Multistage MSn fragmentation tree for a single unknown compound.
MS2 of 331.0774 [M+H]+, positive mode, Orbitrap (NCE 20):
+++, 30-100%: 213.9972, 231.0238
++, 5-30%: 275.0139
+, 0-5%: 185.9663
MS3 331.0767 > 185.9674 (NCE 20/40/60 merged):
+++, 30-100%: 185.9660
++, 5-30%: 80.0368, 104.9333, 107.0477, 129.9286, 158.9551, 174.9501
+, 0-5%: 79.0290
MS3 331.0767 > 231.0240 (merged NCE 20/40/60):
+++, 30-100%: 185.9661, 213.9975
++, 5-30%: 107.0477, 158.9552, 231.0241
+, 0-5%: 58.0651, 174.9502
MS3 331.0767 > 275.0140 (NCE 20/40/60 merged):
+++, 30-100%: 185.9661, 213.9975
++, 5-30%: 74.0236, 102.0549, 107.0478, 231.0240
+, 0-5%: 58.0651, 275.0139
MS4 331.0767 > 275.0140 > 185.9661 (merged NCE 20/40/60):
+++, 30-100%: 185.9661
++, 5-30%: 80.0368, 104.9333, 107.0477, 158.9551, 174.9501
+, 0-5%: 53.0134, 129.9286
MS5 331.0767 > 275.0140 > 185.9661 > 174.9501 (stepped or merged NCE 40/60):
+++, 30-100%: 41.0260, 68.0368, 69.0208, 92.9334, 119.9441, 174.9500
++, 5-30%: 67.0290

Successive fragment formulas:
C12H20BrN4O2+ -(C5H8O2)-> C7H12BrN4+
C12H20BrN4O2+ -(C4H8)-> C8H12BrN4O2+ -(C3H7NO2)-> C5H5BrN3+
What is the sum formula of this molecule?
C12H19BrN4O2
Enter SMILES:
N(CCCNc1ncc(Br)cn1)C(=O)OC(C)(C)C
